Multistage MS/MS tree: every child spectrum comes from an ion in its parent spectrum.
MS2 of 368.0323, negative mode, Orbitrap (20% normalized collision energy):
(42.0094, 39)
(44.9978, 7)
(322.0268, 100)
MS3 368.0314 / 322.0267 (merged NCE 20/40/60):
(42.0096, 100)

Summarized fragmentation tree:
C14H12Cl2N5O3-, minus CH2O2 gives C13H10Cl2N5O-
Ionization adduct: [M+HCOO]-
What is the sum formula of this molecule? C13H11Cl2N5O
Q: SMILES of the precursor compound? Cn1nnnc1NCc1ccc(-c2ccc(Cl)cc2Cl)o1
